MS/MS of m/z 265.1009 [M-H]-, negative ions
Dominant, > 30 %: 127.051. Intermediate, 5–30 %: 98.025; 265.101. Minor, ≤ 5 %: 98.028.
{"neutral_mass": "266.1089", "formula": "C13H18N2O2S", "fragments": "127.051 C5H7N2O2-, 98.025 C4H4NO2-", "smiles": "Cc1cc(C(C)NC(=O)C2CNC(=O)C2)c(C)s1", "name": "N-[1-(2,5-dimethylthiophen-3-yl)ethyl]-5-oxopyrrolidine-3-carboxamide", "instrument": "Bruker timsTOF Pro 2", "collision_energy": "20 eV", "ccs": "167.4"}
